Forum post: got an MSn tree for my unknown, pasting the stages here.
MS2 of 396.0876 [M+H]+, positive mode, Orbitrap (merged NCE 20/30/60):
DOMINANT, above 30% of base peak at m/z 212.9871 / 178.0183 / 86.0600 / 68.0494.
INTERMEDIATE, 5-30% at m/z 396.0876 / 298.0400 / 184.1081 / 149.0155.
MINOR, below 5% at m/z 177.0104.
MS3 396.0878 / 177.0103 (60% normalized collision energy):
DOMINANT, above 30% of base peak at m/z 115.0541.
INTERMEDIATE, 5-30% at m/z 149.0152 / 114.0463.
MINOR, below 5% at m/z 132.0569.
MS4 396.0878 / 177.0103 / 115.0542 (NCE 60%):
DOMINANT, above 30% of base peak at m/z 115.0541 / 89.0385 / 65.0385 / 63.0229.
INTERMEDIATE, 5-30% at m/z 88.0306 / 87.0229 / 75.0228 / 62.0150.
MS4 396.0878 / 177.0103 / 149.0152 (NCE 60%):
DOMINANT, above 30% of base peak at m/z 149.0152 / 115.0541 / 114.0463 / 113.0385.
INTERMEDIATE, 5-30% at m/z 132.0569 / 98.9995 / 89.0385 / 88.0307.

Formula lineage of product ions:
C18H20Cl2N3O3+, minus C8H14ClN3O2 gives C10H6ClO+, minus CO gives C9H6Cl+
1. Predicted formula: C18H19Cl2N3O3
2. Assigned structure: CCc1nnc(C2CC(O)CN2C(=O)C2CC2c2ccc(Cl)cc2Cl)o1
